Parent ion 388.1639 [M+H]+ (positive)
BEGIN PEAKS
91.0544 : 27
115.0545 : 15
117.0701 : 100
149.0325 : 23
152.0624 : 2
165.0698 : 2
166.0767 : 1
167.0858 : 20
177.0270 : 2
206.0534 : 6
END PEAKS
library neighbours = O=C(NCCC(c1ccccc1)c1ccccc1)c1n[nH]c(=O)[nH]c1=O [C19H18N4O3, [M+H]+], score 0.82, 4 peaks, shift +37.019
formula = C21H20F3N3O
fragments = 167.0858 C13H11+; 149.0325 C5H4F3N2+; 117.0701 C9H9+; 115.0545 C9H7+; 91.0544 C7H7+
name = N-(3,3-diphenylpropyl)-2-[3-(trifluoromethyl)-1H-pyrazol-1-yl]acetamide
smiles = FC(F)(F)c1ccn(CC(=O)NCCC(c2ccccc2)c2ccccc2)n1
instrument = Bruker timsTOF Pro 2
collision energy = 40 eV
ccs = 191.4
